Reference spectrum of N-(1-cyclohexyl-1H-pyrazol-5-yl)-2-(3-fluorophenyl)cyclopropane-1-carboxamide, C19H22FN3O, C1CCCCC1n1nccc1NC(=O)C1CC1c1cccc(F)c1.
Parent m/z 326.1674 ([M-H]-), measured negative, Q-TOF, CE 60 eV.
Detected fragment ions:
Mass,rel_int
82.0415,1000
135.0614,803
133.0455,735
108.0203,383
115.0548,286
161.0408,234
109.0456,157
113.0391,97
141.0333,41
134.0361,25
89.0394,23
101.0395,20
